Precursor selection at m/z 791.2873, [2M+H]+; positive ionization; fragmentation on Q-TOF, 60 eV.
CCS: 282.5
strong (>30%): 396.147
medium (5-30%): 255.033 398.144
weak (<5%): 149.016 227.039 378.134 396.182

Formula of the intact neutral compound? C22H22ClN3O2
Compound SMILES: O=C(c1ccc2ncn(-c3ccc(Cl)cc3)c2c1)N1CC2CCC(O)CC2C1
